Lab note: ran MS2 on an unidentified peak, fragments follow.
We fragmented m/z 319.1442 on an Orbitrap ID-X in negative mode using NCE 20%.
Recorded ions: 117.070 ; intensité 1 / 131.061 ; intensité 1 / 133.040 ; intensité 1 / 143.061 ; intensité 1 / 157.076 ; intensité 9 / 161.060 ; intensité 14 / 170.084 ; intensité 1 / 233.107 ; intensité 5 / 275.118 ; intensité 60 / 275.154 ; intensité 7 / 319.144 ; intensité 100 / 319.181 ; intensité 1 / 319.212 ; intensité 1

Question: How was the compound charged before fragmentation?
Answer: [M-H]-
Question: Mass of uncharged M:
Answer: 320.1525
Question: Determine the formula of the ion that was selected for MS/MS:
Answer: C20H19N2O2-
Question: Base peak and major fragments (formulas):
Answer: 275.154 C19H19N2-, 275.118 C18H15N2O-, 233.107 C16H13N2-, 157.076 C10H9N2-
Question: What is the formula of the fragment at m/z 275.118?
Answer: C18H15N2O-
Question: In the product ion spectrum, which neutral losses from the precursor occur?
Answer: CO2 (carbon dioxide) to 275.154
Question: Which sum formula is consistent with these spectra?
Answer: C20H20N2O2
Question: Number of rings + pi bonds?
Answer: 12
Question: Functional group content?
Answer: lactone, aniline nitrogen, benzene ring
Question: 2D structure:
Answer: Cc1ccc(C2Nc3ccccc3NC3=C2C(=O)OC(C)C3)cc1
